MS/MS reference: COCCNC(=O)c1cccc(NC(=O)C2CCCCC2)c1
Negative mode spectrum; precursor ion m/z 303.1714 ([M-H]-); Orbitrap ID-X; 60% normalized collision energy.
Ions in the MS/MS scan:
41.9980 | 17; 92.0499 | 99; 126.0917 | 100; 134.0605 | 11; 135.0559 | 3; 161.0712 | 43; 193.0973 | 92; 202.1227 | 59; 241.1336 | 3; 257.1284 | 4; 271.1441 | 10; 303.1703 | 17
